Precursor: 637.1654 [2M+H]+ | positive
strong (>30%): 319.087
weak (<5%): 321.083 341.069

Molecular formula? C14H14N4O3S. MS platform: Bruker timsTOF Pro 2. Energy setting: 20 eV. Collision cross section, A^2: 242.9.
